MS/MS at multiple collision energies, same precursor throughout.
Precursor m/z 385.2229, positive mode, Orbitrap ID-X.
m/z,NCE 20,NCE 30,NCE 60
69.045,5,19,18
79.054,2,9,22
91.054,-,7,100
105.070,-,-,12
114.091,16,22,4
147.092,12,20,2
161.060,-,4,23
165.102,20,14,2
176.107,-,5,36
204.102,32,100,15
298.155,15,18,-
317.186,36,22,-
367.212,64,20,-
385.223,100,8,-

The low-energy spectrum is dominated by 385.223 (C21H29N4O3+), the high-energy spectrum by 91.054 (C7H7+).
{"adduct": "[M+H]+", "formula": "C21H28N4O3", "smiles": "O=C(c1ccc(CNC2CC(Cn3cccn3)CC2O)cc1)N1CCOCC1"}
